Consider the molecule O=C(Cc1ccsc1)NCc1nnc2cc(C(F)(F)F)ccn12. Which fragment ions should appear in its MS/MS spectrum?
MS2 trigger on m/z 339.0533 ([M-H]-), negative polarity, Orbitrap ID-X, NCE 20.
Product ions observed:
339.0522 60 C14H10F3N4OS-
242.0411 100
241.0333 28
186.0271 9
